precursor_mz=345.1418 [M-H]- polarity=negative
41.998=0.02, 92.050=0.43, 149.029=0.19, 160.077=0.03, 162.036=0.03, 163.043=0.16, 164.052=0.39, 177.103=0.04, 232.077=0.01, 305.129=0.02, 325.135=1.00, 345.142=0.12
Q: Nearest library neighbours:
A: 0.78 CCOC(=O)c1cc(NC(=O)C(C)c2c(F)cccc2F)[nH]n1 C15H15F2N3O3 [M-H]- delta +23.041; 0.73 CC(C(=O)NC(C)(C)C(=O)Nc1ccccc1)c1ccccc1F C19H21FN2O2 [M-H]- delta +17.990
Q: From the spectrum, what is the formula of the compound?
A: C19H20F2N2O2
Q: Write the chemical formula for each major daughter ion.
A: 325.135 C19H18FN2O2-, 164.052 C9H7FNO-, 92.050 C6H6N-
Q: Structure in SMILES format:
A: CC(C(=O)NC(C)(C)C(=O)Nc1ccccc1)c1c(F)cccc1F
Q: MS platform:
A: Orbitrap ID-X
Q: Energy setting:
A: stepped or merged NCE 15/20/60
